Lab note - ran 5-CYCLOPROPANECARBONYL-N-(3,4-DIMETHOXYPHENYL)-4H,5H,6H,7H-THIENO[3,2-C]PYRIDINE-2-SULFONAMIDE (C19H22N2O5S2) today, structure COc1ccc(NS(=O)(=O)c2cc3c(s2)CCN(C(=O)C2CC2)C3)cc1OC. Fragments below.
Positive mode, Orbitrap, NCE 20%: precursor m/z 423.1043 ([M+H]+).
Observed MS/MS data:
MEDIUM (5-30%) at m/z 69.033 [C4H5O+] 140.053 [C7H10NS+] 284.059 355.078 [C15H19N2O4S2+].
STRONG (above 30% of base peak) at m/z 152.071 [C8H10NO2+] 153.078 [C8H11NO2+] 221.105 423.104 [C19H23N2O5S2+].
